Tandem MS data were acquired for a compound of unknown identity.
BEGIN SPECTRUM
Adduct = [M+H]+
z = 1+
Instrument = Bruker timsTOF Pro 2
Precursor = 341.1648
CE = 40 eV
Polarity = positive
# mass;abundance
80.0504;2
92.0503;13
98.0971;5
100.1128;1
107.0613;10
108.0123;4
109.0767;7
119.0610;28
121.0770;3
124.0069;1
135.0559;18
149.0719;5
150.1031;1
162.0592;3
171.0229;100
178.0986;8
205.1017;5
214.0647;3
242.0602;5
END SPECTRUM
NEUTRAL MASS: 340.1569
PRECURSOR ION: C15H25N4O3S+
FRAGMENTS: 135.0559 C7H7N2O+; 119.0610 C7H7N2+; 92.0503 C6H6N+
FORMULA: C15H24N4O3S
GROUPS: amide, sulfonamide, pyridine, piperidine
SMILES: Cc1cccc(NC(=O)CN(C)S(=O)(=O)N2CCCCC2C)n1
NAME: 2-{methyl[(2-methylpiperidin-1-yl)sulfonyl]amino}-N-(6-methylpyridin-2-yl)acetamide
